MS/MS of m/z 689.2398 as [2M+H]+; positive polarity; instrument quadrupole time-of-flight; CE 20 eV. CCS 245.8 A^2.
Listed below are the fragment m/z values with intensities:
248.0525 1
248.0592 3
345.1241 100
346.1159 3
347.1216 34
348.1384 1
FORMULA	C16H17ClN6O
SMILES	CCc1nncn1CCNC(=O)c1cc(-c2ccccc2Cl)[nH]n1
NAME	5-(2-chlorophenyl)-N-[2-(3-ethyl-4H-1,2,4-triazol-4-yl)ethyl]-1H-pyrazole-3-carboxamide
